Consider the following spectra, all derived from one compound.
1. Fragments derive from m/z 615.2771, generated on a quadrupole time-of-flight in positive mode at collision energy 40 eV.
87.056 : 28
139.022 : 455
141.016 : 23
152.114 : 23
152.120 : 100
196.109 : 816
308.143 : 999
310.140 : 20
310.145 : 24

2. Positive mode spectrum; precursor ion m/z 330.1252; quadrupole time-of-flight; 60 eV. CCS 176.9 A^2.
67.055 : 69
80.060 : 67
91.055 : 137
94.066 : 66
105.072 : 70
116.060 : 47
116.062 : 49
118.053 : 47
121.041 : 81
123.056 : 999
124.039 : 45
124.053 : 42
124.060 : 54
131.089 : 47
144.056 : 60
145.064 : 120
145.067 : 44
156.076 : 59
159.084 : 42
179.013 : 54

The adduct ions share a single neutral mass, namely 307.1349 from 615.2771 as [2M+H]+; 307.1360 from 330.1252 as [M+Na]+.
Formula: C15H21N3O2S. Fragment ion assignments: from the [2M+H]+ precursor, 308.143 C15H22N3O2S+; 196.109 C9H14N3O2+; 152.120 C8H14N3+; 139.022 C7H7OS+. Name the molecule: 1-[1-(5-ethylthiophene-2-carbonyl)piperidin-4-yl]imidazolidin-2-one. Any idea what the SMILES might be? CCc1ccc(C(=O)N2CCC(N3CCNC3=O)CC2)s1.
